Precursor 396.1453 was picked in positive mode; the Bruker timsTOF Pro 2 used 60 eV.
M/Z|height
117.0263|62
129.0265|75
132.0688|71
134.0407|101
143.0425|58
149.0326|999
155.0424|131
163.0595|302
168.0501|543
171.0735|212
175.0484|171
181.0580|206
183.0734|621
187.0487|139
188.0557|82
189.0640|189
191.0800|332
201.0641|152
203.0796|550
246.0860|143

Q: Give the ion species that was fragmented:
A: [M+H]+
Q: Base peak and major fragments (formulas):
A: 246.0860 C10H11F3N3O+; 183.0734 C9H9F2N2+; 149.0326 C5H4F3N2+; 117.0263 C4H3F2N2+
Q: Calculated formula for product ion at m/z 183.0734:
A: C9H9F2N2+
Q: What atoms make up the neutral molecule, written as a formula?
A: C18H17F4N5O
Q: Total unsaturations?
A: 11
Q: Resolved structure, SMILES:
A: N#Cc1ccc(CNC(=O)N2CCCC(c3ncc(C(F)(F)F)[nH]3)C2)cc1F
